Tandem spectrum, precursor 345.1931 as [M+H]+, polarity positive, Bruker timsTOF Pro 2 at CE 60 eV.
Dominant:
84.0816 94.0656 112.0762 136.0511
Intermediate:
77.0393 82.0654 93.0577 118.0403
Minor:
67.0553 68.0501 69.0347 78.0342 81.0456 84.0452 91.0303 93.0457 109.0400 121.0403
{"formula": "C18H24N4O3", "smiles": "CCOc1ncccc1-c1noc(C2CCN(C(=O)C(C)C)CC2)n1"}
